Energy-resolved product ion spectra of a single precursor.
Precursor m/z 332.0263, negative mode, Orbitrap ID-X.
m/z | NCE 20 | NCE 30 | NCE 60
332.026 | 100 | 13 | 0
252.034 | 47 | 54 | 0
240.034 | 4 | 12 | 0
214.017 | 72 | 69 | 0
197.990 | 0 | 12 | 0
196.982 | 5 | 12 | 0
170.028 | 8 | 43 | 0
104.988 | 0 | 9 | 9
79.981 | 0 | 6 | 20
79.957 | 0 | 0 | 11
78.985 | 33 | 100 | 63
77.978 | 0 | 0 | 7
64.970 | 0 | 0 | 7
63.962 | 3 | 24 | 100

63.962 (O2S-) becomes the base peak at high energy, while 332.026 (C12H14NO6S2-) holds that role at low energy.
Question: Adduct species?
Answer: [M-H]-
Question: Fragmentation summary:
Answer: 252.034 C11H10NO4S-, 240.034 C10H10NO4S-, 214.017 C8H8NO4S-, 197.990 C4H8NO4S2-, 196.982 C4H7NO4S2-, 170.028 C7H8NO2S-, 79.981 H2NO2S-, 79.957 O3S-
Question: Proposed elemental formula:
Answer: C12H15NO6S2
Question: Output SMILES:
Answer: O=S1(=O)CCC(NS(=O)(=O)Cc2ccc(C(=O)O)cc2)C1
